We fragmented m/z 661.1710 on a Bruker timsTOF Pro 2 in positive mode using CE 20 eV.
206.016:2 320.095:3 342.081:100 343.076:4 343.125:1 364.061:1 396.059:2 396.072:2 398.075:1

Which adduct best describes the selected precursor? [2M+Na]+
Determine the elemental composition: C14H14FN5OS
Which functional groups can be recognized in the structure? thioether; benzene ring; aryl fluoride
Best-matching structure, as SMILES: CCC(Sc1nnc2nc(O)c(C)nn12)c1ccc(F)cc1
